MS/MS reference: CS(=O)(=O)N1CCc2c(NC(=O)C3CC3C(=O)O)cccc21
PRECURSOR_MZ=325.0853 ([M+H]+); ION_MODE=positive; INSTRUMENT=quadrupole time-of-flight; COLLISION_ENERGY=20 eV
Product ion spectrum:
307.0751:11[C14H15N2O4S+] 281.0743:3 279.0805:61[C13H15N2O3S+] 251.0856:6[C12H15N2O2S+] 246.1006:100[C13H14N2O3+] 245.0918:4[C13H13N2O3+] 228.0891:21 227.0828:14[C13H11N2O2+] 200.0941:19 199.0870:29[C12H11N2O+] 171.0913:7[C11H11N2+] 157.0759:5[C10H9N2+]
